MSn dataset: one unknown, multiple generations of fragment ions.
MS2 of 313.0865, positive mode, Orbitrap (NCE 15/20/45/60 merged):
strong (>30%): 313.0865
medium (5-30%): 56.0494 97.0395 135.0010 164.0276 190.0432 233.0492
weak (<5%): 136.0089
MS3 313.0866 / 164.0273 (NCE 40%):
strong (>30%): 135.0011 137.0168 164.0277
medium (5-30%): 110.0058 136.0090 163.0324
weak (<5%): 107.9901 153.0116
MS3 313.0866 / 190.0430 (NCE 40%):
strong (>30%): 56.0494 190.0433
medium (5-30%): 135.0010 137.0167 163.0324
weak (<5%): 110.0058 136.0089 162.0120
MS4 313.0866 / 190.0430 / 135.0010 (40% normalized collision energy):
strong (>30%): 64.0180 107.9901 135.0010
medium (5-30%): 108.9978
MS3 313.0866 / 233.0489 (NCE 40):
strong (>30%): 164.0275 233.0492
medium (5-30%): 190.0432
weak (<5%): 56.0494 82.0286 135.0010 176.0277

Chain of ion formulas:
C14H13N6OS+, minus C7H7N3O gives C7H6N3S+
C14H13N6OS+, minus C5H5N3O gives C9H8N3S+, minus C3H5N gives C6H3N2S+
C14H13N6OS+, minus C4H4N2 gives C10H9N4OS+
Question: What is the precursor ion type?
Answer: [M+H]+
Question: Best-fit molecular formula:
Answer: C14H12N6OS
Question: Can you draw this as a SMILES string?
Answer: O=C(NC1CN(c2ncnc3ccsc23)C1)c1cnccn1
